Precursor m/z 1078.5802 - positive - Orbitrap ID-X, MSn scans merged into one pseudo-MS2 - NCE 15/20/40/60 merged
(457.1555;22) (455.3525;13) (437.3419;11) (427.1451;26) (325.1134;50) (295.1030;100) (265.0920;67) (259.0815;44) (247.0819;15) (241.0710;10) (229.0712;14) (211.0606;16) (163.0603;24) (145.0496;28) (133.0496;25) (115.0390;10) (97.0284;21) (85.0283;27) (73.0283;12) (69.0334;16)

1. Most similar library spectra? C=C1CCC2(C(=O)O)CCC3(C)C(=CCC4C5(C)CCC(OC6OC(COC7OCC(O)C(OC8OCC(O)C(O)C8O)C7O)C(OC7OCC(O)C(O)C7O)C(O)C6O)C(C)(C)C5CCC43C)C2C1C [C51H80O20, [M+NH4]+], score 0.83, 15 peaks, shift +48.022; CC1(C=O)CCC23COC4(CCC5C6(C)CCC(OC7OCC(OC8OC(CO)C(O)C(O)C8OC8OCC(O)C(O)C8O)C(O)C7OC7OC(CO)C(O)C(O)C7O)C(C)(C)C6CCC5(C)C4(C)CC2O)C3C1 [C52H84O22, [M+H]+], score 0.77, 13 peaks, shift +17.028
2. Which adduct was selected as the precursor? [M+NH4]+
3. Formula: C52H84O22
4. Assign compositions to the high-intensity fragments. 325.1134 C12H21O10+, 295.1030 C11H19O9+, 265.0920 C10H17O8+, 259.0815 C11H15O7+, 163.0603 C6H11O5+, 145.0496 C6H9O4+, 133.0496 C5H9O4+, 85.0283 C4H5O2+
5. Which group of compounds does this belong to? Lipids and lipid-like molecules > Prenol lipids > Terpene glycosides
6. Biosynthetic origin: Terpenoids > Triterpenoids
7. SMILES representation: CC1(C)CCC2(C(=O)O)C(O)CC3(C)C(=CCC4C5(C)CCC(OC6OC(COC7OCC(O)C(O)C7OC7OCC(O)C(O)C7O)C(O)C(O)C6OC6OC(CO)C(O)C(O)C6O)C(C)(C)C5CCC43C)C2C1
